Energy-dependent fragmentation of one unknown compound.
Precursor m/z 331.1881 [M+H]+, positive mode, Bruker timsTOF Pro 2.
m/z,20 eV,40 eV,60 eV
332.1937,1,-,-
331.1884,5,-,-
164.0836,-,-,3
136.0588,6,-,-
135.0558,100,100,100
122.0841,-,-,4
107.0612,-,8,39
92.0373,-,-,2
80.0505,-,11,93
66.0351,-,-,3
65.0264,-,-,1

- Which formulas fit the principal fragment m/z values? 135.0558 C7H7N2O+; 107.0612 C6H7N2+; 80.0505 C5H6N+
- Assigned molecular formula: C16H22N6O2
- Please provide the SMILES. CNc1ccc(C(=O)N2CCCC(c3nc(N(C)C)no3)C2)cn1
